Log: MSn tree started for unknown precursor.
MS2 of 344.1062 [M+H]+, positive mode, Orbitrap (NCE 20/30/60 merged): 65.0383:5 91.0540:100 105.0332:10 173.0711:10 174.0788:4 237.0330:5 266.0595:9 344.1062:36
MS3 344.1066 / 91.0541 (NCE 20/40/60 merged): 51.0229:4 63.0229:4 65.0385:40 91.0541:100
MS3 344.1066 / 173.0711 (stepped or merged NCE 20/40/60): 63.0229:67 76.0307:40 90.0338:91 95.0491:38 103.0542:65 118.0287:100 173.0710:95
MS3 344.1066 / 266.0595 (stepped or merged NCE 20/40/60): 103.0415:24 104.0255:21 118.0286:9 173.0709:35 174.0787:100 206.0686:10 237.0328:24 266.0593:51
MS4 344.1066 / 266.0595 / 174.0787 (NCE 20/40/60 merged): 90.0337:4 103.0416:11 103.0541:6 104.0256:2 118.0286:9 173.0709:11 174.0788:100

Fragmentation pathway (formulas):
C17H18N3O3S+, minus C10H11N3O3S gives C7H7+
C17H18N3O3S+, minus C7H9NO2S gives C10H9N2O+
C17H18N3O3S+, minus C6H6 gives C11H12N3O3S+, minus CH2NO2S gives C10H10N2O+
- What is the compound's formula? C17H17N3O3S
- Give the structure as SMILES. o1c(CC)nnc1-c1cccc(S(=O)(=O)NCc2ccccc2)c1
